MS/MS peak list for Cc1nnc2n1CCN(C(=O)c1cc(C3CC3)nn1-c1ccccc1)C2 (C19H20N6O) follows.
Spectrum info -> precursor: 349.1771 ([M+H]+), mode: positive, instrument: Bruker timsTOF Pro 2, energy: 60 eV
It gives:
77.0399/16 89.0397/16 115.0552/13 116.0520/35 128.0574/24 129.0705/17 142.0555/17 143.0610/17 143.0739/16 154.0656/12 156.0783/15 168.0695/40 181.0770/19 182.0845/24 211.0871/100
Ion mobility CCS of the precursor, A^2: 191.3
